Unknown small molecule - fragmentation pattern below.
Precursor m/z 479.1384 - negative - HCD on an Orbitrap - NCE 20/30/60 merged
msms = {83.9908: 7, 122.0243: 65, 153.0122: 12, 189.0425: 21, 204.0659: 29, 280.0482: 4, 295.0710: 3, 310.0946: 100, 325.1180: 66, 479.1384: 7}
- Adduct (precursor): [M-H]-
- So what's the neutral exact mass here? 480.1467
- What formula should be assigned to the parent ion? C24H23N4O5S-
- what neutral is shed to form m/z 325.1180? C6H6N2OS
- Neutral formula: C24H24N4O5S
- Class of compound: Organooxygen compounds / Ethers
- Structure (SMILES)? c1c(OC)c(OC)cc2nccc(Oc3ccc(NC(=O)NC(C)c4nccs4)c(OC)c3)c12
